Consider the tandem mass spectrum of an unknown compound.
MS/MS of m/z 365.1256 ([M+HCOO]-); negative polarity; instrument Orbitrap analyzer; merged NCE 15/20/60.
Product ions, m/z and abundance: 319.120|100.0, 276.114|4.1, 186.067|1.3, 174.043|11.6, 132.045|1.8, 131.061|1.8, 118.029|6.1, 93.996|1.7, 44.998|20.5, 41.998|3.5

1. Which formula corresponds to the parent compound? C18H16N4O2
2. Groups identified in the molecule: amide; benzene ring; imidazole
3. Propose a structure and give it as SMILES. Cn1c(CNC(=O)Cc2noc3ccccc23)nc2ccccc21
